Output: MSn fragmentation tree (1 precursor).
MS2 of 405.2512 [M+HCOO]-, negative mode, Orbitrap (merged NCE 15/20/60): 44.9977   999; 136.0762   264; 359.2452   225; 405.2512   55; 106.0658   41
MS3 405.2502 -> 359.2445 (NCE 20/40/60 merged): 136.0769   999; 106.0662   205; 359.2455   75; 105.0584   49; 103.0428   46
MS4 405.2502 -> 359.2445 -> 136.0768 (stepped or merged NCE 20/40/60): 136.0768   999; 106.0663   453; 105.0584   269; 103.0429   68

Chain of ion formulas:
C21H33N4O4- -(CH2O2)-> C20H31N4O2- -(C12H21N3O)-> C8H10NO-
FORMULA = C20H32N4O2
SMILES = COCc1cccc(NC(=O)NC2CCN(C3CCN(C)CC3)CC2)c1
